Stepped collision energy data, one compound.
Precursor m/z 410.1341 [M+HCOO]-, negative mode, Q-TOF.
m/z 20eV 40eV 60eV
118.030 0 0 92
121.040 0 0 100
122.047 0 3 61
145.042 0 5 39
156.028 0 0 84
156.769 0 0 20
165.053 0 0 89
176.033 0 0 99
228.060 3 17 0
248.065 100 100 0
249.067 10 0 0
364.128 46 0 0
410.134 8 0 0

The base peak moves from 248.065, C9H9F3N3O2-, at the lowest energy to 121.040, C6H5N2O-, at the highest.
fragments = 364.128 C18H17F3N3O2-; 248.065 C9H9F3N3O2-; 176.033 C7H5F3NO-; 121.040 C6H5N2O-; 118.030 C7H4NO-
formula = C18H18F3N3O2
smiles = O=C(NCc1ccnc(OCC(F)(F)F)c1)NC1Cc2ccccc2C1
name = 3-(2,3-dihydro-1H-inden-2-yl)-1-{[2-(2,2,2-trifluoroethoxy)pyridin-4-yl]methyl}urea
